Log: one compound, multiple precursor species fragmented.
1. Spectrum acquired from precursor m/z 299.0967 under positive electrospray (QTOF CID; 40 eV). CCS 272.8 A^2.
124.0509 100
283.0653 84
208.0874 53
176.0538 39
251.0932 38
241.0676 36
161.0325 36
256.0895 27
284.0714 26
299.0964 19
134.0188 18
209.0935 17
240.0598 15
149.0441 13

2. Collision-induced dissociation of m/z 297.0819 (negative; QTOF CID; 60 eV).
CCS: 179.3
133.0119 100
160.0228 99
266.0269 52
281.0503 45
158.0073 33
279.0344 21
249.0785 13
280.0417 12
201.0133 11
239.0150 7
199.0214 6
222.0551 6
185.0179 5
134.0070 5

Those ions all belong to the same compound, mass 298.0894 from 299.0967 as [M+H]+, 298.0892 from 297.0819 as [M-H]-.
Question: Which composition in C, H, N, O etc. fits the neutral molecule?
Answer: C15H14N4OS
Question: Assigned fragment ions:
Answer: from the [M-H]- precursor, 281.0503 C14H9N4OS-, 266.0269 C13H6N4OS-, 249.0785 C14H9N4O-, 133.0119 C8H5S-
Question: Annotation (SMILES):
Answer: CSc1ccc(C=Cc2nc3c(cnn3C)c(=O)[nH]2)cc1
